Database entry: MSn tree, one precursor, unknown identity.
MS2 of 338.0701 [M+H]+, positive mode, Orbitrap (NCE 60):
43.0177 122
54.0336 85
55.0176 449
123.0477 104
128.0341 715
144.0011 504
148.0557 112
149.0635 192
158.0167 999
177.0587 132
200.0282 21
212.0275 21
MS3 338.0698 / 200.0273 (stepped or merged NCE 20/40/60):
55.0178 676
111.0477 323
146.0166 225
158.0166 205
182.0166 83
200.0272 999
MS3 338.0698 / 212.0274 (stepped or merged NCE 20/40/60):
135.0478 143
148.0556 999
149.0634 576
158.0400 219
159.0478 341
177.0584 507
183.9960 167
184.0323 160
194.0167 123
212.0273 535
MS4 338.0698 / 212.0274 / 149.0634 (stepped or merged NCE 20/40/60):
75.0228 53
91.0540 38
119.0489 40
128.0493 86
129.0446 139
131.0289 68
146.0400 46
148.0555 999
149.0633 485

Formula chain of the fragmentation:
C15H14ClFN3O3+, minus C6H6N2O2 gives C9H8ClFNO+
C15H14ClFN3O3+, minus C5H6N2O2 gives C10H8ClFNO+, minus CClO gives C9H8FN+
Anyone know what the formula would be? C15H13ClFN3O3
Translate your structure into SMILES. Cc1cc(C(=O)N2CC(C(=O)Nc3ccc(F)c(Cl)c3)C2)no1
